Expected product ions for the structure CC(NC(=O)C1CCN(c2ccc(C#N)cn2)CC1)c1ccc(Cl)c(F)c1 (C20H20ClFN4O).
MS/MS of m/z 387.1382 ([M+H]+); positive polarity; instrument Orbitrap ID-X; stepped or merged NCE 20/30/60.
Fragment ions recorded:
>30%: 132.0558, 157.0216, 214.0976
5-30%: 121.0449, 137.0155, 186.1027, 231.1242, 387.1378
